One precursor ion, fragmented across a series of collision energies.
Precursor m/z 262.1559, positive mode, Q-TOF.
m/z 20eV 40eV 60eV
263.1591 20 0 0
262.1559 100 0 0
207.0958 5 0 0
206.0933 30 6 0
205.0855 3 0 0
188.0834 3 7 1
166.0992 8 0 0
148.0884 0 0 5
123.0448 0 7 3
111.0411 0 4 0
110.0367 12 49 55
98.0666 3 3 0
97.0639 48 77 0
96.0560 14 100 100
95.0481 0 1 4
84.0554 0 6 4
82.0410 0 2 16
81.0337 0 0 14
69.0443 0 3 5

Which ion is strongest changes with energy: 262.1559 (C14H20N3O2+) at the low end, 96.0560 (C4H6N3+) at the high end.
What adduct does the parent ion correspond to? [M+H]+
Top-ranked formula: C14H19N3O2
SMILES: CC(C)COc1ccc(OCc2ncnn2C)cc1
